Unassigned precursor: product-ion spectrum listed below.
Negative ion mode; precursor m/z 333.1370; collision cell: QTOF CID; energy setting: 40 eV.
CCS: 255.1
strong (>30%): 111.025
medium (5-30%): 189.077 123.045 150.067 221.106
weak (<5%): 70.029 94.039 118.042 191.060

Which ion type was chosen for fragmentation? [M-H]-. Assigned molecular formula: C16H19FN4O3. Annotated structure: COC1CC(c2ncn[nH]2)N(C(=O)CCOc2ccc(F)cc2)C1.
